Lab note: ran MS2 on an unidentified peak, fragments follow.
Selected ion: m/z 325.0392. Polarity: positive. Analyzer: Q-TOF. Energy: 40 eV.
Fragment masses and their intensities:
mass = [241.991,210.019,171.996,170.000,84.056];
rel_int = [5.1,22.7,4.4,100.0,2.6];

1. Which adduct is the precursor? [M+H]+
2. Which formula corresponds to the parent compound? C13H10F2N4S2
3. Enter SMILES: c1(CSc2nncn2C)nc(-c2c(F)cccc2F)cs1
